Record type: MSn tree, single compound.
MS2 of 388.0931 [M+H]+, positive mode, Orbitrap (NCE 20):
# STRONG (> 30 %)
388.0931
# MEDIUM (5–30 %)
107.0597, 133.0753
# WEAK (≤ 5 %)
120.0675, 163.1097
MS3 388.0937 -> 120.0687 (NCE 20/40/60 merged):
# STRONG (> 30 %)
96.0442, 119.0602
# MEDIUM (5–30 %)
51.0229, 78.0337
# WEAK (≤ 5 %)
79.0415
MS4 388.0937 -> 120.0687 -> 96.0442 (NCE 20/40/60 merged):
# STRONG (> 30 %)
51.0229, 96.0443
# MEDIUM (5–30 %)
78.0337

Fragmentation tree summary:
C16H17F3N3O3S+ -(C9H9F3NO3S)-> C7H8N2+
FORMULA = C16H16F3N3O3S
SMILES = CN(C1CN(c2ccccn2)C1)S(=O)(=O)c1ccccc1OC(F)(F)F
NAME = N-methyl-N-[1-(pyridin-2-yl)azetidin-3-yl]-2-(trifluoromethoxy)benzene-1-sulfonamide
